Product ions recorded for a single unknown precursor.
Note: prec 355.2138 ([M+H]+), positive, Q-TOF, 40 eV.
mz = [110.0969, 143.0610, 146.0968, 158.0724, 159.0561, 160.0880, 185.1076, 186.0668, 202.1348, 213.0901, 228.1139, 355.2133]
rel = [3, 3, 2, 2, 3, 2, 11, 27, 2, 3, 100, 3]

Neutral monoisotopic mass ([M+H]+): 355.2138 - 1.0073 = 354.2065 Da
A 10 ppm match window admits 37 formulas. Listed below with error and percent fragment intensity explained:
C11H28FN8O2P +2.4 ppm, 78%
C20H26N4O2 +2.7 ppm, 93%
C10H24F2N10O2 +3.8 ppm, 92%
C13H31FN6S2 +8.4 ppm, 85%
Fragment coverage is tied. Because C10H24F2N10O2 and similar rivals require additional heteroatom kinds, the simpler C20H26N4O2 is chosen (+2.7 ppm; RDBE 10).
Formulas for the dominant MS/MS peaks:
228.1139 C13H14N3O+, loss of C7H13NO
186.0668 C10H8N3O+, loss of C10H19NO
185.1076 C12H13N2+, loss of C8H14N2O2
110.0969 C7H12N+, loss of C13H15N3O2
The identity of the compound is CC(C)c1c(NC(=O)NC23CC2COC3(C)C)cnn1-c1ccccc1, formula C20H26N4O2.
